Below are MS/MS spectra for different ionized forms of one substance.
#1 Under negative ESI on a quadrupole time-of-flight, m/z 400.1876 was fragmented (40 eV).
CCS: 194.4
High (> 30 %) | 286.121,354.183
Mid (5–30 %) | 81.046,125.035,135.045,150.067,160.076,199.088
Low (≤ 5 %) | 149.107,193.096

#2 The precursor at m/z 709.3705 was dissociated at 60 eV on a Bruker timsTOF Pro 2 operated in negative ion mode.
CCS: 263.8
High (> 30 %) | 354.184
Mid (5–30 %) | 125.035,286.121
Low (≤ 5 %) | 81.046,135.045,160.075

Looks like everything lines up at 355.1894 from 400.1876 as [M+HCOO]-, 355.1889 from 709.3705 as [2M-H]- neutral.
Formula	C20H25N3O3
Fragments	from the [M+HCOO]- precursor, 354.183 C20H24N3O3-, 286.121 C15H16N3O3-, 199.088 C12H11N2O-, 160.076 C10H10NO-, 135.045 C8H7O2-
Smiles	Cc1cc(C(=O)N2CCOC(c3cccc(O)c3)C2)nn1C(C)C1CC1
